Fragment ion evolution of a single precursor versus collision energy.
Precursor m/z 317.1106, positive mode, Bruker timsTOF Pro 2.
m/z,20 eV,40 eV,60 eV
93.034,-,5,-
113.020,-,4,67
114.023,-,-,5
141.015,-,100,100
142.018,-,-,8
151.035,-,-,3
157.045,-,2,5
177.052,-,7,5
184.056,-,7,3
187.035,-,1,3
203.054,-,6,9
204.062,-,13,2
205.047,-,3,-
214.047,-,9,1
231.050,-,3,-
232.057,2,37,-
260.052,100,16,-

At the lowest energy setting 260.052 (C14H8F2NO2+) is the base peak; at the highest, 141.015 (C7H3F2O+) is.
What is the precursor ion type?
[M+H]+
Main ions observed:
260.052 C14H8F2NO2+; 232.057 C13H8F2NO+; 204.062 C12H8F2N+; 141.015 C7H3F2O+; 113.020 C6H3F2+
What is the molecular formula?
C17H14F2N2O2
Annotated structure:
O=C(Nc1cccc(C(=O)NC2CC2)c1)c1cc(F)cc(F)c1
Any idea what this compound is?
N-[3-(cyclopropylcarbamoyl)phenyl]-3,5-difluorobenzamide
